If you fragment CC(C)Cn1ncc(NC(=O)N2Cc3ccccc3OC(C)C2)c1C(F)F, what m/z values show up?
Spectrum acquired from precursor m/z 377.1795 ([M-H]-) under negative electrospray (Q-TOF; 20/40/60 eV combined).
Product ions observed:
162.092 100 C10H12NO-
106.042 23
271.137 10 C12H17F2N4O-
188.100 5 C8H12F2N3-
377.179 5 C19H23F2N4O2-
168.094 5 C8H11FN3-
CCS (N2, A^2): 201.5
